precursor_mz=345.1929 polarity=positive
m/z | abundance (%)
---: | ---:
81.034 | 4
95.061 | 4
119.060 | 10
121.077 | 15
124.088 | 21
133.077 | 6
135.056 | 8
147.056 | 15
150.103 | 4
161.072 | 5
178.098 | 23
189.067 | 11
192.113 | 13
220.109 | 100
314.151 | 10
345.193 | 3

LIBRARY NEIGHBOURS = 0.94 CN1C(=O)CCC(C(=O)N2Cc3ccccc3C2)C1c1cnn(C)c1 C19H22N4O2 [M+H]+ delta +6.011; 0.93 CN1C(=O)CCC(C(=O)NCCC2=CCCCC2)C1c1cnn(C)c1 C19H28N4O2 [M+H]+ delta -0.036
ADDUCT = [M+H]+
CANDIDATE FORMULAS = C9H26FN8O3P (+2.0 ppm), C18H24N4O3 (+2.3 ppm), C9H29N8O2PS (-4.5 ppm), C11H29N4O6P (+9.2 ppm); 41 CHNOPSFCl formulas within 10 ppm
FORMULA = C18H24N4O3
SMILES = CCN(Cc1ccoc1)C(=O)C1CCC(=O)N(C)C1c1cnn(C)c1
NAME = N-ethyl-N-[(furan-3-yl)methyl]-1-methyl-2-(1-methyl-1H-pyrazol-4-yl)-6-oxopiperidine-3-carboxamide
INSTRUMENT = Bruker timsTOF Pro 2
COLLISION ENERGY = 20/40/60 eV combined
CCS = 180.5
